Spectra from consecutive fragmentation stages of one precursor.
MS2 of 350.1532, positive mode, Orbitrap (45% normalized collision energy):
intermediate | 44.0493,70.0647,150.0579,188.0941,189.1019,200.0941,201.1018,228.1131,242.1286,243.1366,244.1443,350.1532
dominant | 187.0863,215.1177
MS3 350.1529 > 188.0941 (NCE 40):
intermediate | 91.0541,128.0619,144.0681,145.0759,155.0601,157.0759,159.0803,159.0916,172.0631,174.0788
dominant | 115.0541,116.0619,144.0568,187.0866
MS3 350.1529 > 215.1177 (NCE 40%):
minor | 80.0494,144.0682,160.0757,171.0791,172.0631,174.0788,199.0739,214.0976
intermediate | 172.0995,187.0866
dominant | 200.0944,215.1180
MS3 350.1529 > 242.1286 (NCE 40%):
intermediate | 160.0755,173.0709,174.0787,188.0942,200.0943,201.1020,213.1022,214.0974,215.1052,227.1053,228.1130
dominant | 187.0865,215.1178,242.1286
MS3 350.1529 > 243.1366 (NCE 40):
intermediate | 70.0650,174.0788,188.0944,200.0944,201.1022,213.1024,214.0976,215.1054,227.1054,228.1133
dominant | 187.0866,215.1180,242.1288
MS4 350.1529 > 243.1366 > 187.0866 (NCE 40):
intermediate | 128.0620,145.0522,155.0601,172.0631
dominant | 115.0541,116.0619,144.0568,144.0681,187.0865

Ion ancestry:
C17H24N3O3S+ -(C6H12NO2S)-> C11H12N2O+
C17H24N3O3S+ -(C4H9NO2S)-> C13H15N2O+
C17H24N3O3S+ -(C3H8O2S)-> C14H16N3O+
C17H24N3O3S+ -(C3H7O2S)-> C14H17N3O+ -(C3H6N)-> C11H11N2O+
{"adduct": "[M+H]+", "formula": "C17H23N3O3S", "name": "2-(3-METHOXYPHENYL)-5-(PROPANE-1-SULFONYL)-4H,5H,6H,7H,8H-PYRAZOLO[1,5-A][1,4]DIAZEPINE", "smiles": "CCCS(=O)(=O)N1CCCn2nc(-c3cccc(OC)c3)cc2C1"}
